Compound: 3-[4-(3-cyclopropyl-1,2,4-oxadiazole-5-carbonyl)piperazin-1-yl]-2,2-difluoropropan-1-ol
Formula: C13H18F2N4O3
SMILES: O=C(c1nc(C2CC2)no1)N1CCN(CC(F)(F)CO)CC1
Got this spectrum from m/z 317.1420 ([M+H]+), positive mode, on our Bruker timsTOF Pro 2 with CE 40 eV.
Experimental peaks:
70.0299:0.16[C3H4NO+] 83.0613:0.04[C4H7N2+] 84.0693:0.24[C4H8N2+]
88.0567:0.07[C4H7FN+] 95.0311:0.13[C3H5F2O+] 97.0768:0.07[C5H9N2+]
109.0403:0.04 112.0638:0.23[C5H8N2O+] 120.0628:0.22[C5H8F2N+]
124.0582:0.04[C4H8F2NO+] 138.0735:0.25[C5H10F2NO+] 150.0736:0.15[C6H10F2NO+]
162.0730:0.08[C7H10F2NO+] 163.0687:0.11[C6H9F2N2O+] 164.0531:0.05[C6H8F2NO2+]
164.0890:0.13[C7H12F2NO+] 165.0843:0.87[C6H11F2N2O+] 178.0920:0.37[C7H12F2N2O+]
179.0999:0.21[C7H13F2N2O+] 207.0949:1.00[C8H13F2N2O2+]
